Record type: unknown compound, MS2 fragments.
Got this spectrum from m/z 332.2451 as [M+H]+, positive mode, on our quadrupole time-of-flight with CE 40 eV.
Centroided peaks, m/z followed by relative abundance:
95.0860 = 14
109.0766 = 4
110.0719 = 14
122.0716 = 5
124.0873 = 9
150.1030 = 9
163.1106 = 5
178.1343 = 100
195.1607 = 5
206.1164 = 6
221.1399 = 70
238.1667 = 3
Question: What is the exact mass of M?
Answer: 331.2372
Question: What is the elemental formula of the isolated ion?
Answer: C18H30N5O+
Question: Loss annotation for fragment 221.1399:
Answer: C7H13N
Question: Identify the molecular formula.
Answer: C18H29N5O
Question: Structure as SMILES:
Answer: Cc1cc(N2CCCC(NC(=O)NCC3=CCCCC3)C2)n(C)n1
